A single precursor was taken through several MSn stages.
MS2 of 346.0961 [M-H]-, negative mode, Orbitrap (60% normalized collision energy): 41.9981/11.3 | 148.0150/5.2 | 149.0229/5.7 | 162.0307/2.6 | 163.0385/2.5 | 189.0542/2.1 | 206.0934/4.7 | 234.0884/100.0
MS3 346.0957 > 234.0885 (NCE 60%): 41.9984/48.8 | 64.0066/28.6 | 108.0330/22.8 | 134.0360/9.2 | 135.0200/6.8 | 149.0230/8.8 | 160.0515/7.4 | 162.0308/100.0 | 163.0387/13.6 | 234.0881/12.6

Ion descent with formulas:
C17H17ClN3O3- -(C6H5Cl)-> C11H12N3O3-
Formula	C17H18ClN3O3
Smiles	O=C1NC2=C(C(=O)N(CC3CCCO3)C2)C(c2ccccc2Cl)N1
